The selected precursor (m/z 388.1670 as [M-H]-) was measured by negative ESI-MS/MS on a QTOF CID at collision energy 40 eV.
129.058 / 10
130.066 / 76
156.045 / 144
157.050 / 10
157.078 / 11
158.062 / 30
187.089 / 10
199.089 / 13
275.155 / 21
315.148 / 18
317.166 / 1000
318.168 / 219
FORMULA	C23H23N3O3
PRECURSOR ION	C23H22N3O3-
FRAGMENTS	158.062 C10H8NO-; 156.045 C10H6NO-; 130.066 C9H8N-
SMILES	Cc1ccccc1-n1cc(C(=O)N2CCC(C(=O)O)(c3ccccc3)CC2)cn1
